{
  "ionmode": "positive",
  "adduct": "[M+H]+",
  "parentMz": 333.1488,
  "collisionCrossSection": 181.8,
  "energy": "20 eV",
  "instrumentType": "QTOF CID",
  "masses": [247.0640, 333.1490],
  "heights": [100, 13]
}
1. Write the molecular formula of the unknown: C17H21ClN4O
2. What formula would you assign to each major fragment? 247.0640 C13H12ClN2O+
3. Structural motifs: amide; primary amine; benzene ring; pyrrolidine; pyrazole; aryl chloride
4. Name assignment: (3S)-1-[1-(3-chlorophenyl)-5-(propan-2-yl)-1H-pyrazole-4-carbonyl]pyrrolidin-3-amine
5. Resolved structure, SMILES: CC(C)c1c(C(=O)N2CCC(N)C2)cnn1-c1cccc(Cl)c1
